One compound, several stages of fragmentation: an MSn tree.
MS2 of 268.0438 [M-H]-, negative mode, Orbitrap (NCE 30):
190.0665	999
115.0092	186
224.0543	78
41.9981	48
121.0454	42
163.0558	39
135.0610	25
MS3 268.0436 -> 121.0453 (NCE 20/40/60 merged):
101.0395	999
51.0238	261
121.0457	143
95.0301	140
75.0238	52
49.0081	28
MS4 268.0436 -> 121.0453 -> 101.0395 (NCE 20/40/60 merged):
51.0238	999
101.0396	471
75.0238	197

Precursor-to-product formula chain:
C12H11FNO3S- -(C4H5NO3S)-> C8H6F- -(FH)-> C8H5-
Question: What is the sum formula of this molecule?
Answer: C12H12FNO3S
Question: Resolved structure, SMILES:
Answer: O=C(O)C1CSC(Cc2ccc(F)cc2)C(=O)N1
